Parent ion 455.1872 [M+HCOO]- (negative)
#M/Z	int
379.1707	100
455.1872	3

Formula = C22H28F2O5
Class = Steroids and steroid derivatives / Hydroxysteroids
Smiles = CC1CC2C3CC(F)C4=CC(=O)C=CC4(C)C3(F)C(O)CC2(C)C1(O)C(=O)CO
Instrument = Orbitrap ID-X
Collision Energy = NCE 20%
